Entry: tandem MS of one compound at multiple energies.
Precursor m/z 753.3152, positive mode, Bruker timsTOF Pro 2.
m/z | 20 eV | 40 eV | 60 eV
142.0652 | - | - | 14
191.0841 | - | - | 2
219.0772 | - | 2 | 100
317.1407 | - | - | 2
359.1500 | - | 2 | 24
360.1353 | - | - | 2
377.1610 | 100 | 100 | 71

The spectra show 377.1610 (C21H21N4O3+) as the strongest signal at low energy, with 219.0772 (C11H11N2O3+) taking its place at high energy.
What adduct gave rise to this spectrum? [2M+H]+
Formula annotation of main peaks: 377.1610 C21H21N4O3+; 359.1500 C21H19N4O2+; 219.0772 C11H11N2O3+; 142.0652 C10H8N+
Give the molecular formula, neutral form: C21H20N4O3
What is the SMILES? CC(=O)Nc1cc(NC(C)=O)cc(C(=O)NCc2nccc3ccccc23)c1
Substance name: 3,5-diacetamido-N-[(isoquinolin-1-yl)methyl]benzamide
